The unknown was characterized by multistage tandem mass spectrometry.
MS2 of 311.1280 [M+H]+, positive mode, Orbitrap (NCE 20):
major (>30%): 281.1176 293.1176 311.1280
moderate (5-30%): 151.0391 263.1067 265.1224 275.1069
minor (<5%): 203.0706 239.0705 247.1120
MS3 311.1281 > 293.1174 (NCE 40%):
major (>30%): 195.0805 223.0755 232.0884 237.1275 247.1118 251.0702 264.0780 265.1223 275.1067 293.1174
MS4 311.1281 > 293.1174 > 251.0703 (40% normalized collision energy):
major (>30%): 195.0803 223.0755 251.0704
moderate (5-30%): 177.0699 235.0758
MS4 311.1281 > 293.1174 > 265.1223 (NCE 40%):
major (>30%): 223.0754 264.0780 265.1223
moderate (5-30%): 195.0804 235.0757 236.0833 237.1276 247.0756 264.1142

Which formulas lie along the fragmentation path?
C19H19O4+ -(H2O)-> C19H17O3+ -(C3H6)-> C16H11O3+
C19H19O4+ -(H2O)-> C19H17O3+ -(CO)-> C18H17O2+
FORMULA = C19H18O4
CLASS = Phenanthrols
SMILES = c1cc2c(c3c1CC(C)CC3O)C(=O)c1cccc(O)c1C2O
NAME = 1,7,8-trihydroxy-3-methyl-2,3,4,7-tetrahydro-1H-benzo[a]anthracen-12-one
